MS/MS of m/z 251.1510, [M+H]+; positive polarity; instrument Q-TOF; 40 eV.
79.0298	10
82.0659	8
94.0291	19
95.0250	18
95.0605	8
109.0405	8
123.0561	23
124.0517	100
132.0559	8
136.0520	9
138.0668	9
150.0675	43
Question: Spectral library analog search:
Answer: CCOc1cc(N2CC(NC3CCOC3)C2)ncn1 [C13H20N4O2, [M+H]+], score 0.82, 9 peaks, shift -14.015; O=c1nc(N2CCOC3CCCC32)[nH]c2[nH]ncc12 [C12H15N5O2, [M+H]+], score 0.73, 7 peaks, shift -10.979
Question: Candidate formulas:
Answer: C12H18N4O2 (+3.0 ppm), C11H23ClN2O2 (-4.3 ppm), C12H26OS2 (+4.9 ppm), C11H22O6 (+8.3 ppm); 7 CHNOPSFCl formulas within 10 ppm
Question: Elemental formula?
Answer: C12H18N4O2
Question: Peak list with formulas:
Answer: 150.0675 C7H8N3O+; 138.0668 C6H8N3O+; 136.0520 C6H6N3O+; 124.0517 C5H6N3O+; 123.0561 C6H7N2O+; 95.0250 C4H3N2O+; 94.0291 C5H4NO+; 79.0298 C4H3N2+
Question: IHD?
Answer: 6
Question: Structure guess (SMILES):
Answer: n1cnc(OCC)cc1N1CC(NC2COC2)C1
Question: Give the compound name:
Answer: 1-(6-ethoxypyrimidin-4-yl)-N-(oxetan-3-yl)azetidin-3-amine
